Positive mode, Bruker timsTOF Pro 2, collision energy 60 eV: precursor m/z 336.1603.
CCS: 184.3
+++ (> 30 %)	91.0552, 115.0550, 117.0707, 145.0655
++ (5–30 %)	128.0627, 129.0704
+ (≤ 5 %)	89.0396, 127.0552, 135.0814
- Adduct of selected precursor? [M+H]+
- Which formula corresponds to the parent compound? C21H21NO3
- Compound: rac-(3R,4R)-1-(2,3-dihydro-1H-indene-5-carbonyl)-4-phenylpyrrolidine-3-carboxylic acid
- Propose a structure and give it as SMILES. c1ccc(C2CN(C(=O)c3ccc4c(c3)CCC4)CC2C(=O)O)cc1
